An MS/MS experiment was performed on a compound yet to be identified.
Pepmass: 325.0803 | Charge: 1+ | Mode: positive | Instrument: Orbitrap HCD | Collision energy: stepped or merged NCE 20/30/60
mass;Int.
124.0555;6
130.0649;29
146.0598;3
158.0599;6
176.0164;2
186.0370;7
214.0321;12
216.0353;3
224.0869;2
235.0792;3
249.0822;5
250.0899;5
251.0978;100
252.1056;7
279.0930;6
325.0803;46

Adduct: [M+H]+
Precursor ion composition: C18H14FN2OS+
Assign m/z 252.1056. C16H13FN2+
Elemental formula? C18H13FN2OS
Elucidated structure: O=C1CSC(c2ccc3ccccc3n2)N1c1ccc(F)cc1
Best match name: 3-(4-fluorophenyl)-2-(2-quinolinyl)-1,3-thiazolidin-4-one
